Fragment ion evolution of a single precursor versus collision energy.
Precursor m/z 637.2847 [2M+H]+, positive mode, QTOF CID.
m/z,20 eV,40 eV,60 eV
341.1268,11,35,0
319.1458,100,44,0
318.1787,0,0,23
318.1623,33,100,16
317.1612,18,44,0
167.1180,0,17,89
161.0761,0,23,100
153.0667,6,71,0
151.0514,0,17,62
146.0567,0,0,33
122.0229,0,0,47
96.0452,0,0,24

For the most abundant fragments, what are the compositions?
167.1180 C9H15N2O+, 161.0761 C11H10F+, 122.0229 C6H4NO2+
Formula:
C17H19FN2O3
Structure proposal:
C(NC(=O)NCC1CCOC1c1ccc(F)cc1)c1ccoc1
Exam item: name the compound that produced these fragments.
3-{[(2R,3S)-2-(4-fluorophenyl)oxolan-3-yl]methyl}-1-[(furan-3-yl)methyl]urea
